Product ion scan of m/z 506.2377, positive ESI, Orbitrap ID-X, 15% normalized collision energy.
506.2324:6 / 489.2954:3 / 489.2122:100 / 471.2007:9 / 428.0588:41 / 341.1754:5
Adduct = [M+NH4]+
Neutral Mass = 488.2046
Candidate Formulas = C26H32O9 (-1.6 ppm), C29H35Cl2FO (-2.1 ppm), C15H34ClF4N6O3P (-3.3 ppm), C18H33ClN10S2 (+3.9 ppm); 136 CHNOPSFCl formulas within 5 ppm
Formula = C26H32O9
Precursor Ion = C26H36NO9+
Fragments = 489.2122 C26H33O9+; 471.2007 C26H31O8+; 341.1754 C21H25O4+
Neutral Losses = H3N (ammonia from the adduct) to 489.2122
Class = Steroid lactones
Smiles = C=C1CC2(O)C3(C)CCC(=O)C(C)(C)C3=C(O)C(=O)C2(C)C2C(=O)OC(C)(C(=O)OC)C(=O)C12C
Name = Terretonin
Reported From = Aspergillus terreus
